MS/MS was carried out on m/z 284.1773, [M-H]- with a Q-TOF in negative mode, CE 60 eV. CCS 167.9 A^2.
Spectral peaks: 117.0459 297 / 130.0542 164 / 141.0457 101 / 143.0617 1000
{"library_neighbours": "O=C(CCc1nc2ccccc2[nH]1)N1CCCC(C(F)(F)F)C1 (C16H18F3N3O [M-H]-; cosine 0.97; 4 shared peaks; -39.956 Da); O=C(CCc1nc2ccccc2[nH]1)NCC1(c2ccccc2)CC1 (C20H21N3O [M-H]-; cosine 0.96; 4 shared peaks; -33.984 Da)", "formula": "C17H23N3O", "precursor_ion": "C17H22N3O-", "groups": "amide; benzene ring; piperidine; imidazole", "smiles": "CCC1CCCCN1C(=O)CCc1nc2ccccc2[nH]1", "name": "3-(1H-1,3-benzodiazol-2-yl)-1-(2-ethylpiperidin-1-yl)propan-1-one"}
